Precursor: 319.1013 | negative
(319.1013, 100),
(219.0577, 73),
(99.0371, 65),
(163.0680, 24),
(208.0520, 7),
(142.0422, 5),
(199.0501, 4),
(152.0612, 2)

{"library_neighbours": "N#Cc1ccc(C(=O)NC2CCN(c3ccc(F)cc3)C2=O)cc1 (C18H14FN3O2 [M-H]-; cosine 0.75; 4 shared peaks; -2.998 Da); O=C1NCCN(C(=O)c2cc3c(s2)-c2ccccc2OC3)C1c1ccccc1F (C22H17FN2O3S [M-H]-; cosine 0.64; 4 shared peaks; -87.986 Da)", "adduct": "[M-H]-", "formula": "C15H14F2N4O2", "groups": "amide; lactam; benzene ring; pyrazole; aryl fluoride", "smiles": "Cc1[nH]nc(C(=O)NC2CCN(c3ccccc3F)C2=O)c1F", "instrument": "Bruker timsTOF Pro 2", "collision_energy": "20 eV", "ccs": "178.0"}
